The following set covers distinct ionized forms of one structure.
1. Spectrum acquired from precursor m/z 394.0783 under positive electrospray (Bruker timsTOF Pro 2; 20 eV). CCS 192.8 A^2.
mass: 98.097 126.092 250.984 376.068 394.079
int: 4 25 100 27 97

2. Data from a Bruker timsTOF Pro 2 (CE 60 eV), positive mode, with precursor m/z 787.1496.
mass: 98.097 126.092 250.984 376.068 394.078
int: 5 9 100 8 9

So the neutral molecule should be 393.0710 from 394.0783 as [M+H]+, 393.0712 from 787.1496 as [2M+H]+.
What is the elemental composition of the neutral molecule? C18H19NO5S2. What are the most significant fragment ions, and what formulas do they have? from the [2M+H]+ precursor, 394.078 C18H20NO5S2+, 376.068 C18H18NO4S2+, 250.984 C11H7O3S2+, 126.092 C7H12NO+, 98.097 C6H12N+. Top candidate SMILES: OC(=O)C1CCCN(C(=O)c2ccc(S(=O)(=O)c3ccccc3)s2)C1C.
